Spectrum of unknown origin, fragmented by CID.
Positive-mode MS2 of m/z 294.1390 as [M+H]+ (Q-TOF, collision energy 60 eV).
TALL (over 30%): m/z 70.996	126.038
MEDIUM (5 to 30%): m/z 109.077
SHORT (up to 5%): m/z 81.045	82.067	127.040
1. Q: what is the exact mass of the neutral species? 293.1310
2. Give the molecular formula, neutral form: C13H19N5OS
3. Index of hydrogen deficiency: 7
4. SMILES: CCc1nc(CNC(=O)NCCc2cnn(C)c2)cs1
